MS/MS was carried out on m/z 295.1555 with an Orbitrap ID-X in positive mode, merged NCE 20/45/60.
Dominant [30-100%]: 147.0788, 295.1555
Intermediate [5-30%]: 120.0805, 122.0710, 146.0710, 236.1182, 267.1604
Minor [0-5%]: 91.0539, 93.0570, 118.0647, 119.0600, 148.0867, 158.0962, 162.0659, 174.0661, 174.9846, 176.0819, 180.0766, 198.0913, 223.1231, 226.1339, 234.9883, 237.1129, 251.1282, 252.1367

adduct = [M+H]+
neutral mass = 294.1481
formula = C17H18N4O
smiles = Cc1cccc(N(C)C(=O)c2cc(C)nc3n[nH]c(C)c23)c1
